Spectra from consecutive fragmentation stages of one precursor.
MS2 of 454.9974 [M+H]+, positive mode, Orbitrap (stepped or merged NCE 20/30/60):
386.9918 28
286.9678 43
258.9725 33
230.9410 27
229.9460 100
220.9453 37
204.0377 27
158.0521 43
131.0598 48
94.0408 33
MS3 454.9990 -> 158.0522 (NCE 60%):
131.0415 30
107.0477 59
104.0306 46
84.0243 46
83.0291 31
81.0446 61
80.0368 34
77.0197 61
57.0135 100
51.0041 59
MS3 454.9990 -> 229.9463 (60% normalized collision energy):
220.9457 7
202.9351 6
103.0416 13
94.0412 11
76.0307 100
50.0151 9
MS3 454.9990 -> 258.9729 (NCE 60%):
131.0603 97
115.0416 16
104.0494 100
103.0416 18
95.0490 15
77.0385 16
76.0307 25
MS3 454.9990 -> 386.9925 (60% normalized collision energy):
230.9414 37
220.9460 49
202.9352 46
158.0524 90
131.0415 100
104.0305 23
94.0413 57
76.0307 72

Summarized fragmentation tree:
C14H12F4IN4O+ -(C8H6F2INO)-> C6H6F2N3+
C14H12F4IN4O+ -(C7H7F4N3O)-> C7H5IN+
C14H12F4IN4O+ -(C6H4F4N2O)-> C8H8IN2+
{"formula": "C14H11F4IN4O", "smiles": "O=C(Cn1nc(C(F)F)cc1C(F)F)NN=Cc1cccc(I)c1"}
